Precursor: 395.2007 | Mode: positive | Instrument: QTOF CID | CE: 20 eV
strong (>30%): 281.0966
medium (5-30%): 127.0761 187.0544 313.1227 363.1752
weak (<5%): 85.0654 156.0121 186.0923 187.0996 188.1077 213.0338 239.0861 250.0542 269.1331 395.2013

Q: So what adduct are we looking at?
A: [M+H]+
Q: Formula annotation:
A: C20H30N2O4S
Q: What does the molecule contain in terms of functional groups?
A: amide, methoxy, sulfonamide, benzene ring
Q: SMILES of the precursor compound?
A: COC1(CC(=O)Nc2cccc(S(=O)(=O)N(C)C3CCCCC3)c2)CCC1
